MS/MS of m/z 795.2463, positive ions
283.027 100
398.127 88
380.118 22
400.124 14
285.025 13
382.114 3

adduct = [2M+H]+
formula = C21H20ClN3O3
groups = amide; alcohol; benzene ring; piperidine; aryl chloride
smiles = o1nc(-c2cccc(Cl)c2)nc1-c1ccccc1C(=O)N1CCCC(C)(O)C1
name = 1-{2-[3-(3-chlorophenyl)-1,2,4-oxadiazol-5-yl]benzoyl}-3-methylpiperidin-3-ol
instrument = Bruker timsTOF Pro 2
collision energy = 20/40/60 eV combined
ccs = 266.9
